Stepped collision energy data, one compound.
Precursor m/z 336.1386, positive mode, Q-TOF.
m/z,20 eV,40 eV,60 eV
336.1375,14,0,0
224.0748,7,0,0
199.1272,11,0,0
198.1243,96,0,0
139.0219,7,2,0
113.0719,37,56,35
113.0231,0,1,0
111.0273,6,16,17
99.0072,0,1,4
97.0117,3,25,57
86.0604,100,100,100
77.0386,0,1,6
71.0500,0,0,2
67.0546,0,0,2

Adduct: [M+H]+
Formula: C16H21N3O3S
Smiles: c1(C2COCCN2C(=O)CCc2ccsc2)nnc(C(C)C)o1
